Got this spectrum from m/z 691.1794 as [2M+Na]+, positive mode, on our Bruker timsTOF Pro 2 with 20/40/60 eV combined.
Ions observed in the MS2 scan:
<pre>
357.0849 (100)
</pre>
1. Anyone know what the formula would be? C19H14N2O4
2. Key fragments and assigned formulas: 357.0849 C19H14N2NaO4+
